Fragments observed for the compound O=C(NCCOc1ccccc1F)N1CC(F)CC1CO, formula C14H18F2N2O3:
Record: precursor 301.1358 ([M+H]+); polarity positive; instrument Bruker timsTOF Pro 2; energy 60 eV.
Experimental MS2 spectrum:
│ M/Z │ Intensity │
│ 82.0656 │ 100 │
│ 102.0718 │ 82 │
│ 120.0821 │ 22 │
│ 80.0489 │ 16 │
│ 95.0300 │ 9 │
│ 91.0538 │ 7 │
│ 67.0416 │ 6 │
│ 109.0461 │ 4 │
│ 89.0386 │ 3 │
│ 82.0286 │ 3 │
Collision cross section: 166.2
